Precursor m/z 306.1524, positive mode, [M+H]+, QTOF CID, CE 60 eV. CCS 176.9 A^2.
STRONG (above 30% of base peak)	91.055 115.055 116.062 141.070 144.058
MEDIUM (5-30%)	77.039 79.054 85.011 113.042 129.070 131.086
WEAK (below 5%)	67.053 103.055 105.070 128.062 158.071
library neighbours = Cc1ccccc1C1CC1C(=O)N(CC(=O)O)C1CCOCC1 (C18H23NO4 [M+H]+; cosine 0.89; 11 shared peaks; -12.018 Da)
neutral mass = 305.1449
formula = C17H23NO2S
fragments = 144.058 C10H8O+; 141.070 C11H9+; 131.086 C10H11+; 116.062 C9H8+; 115.055 C9H7+; 91.055 C7H7+; 79.054 C6H7+; 77.039 C6H5+
diagnostic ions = 91.055 = benzyl/tropylium; 77.039 = phenyl
smiles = Cc1ccccc1C1CC1C(=O)NCC1(O)CCSCC1
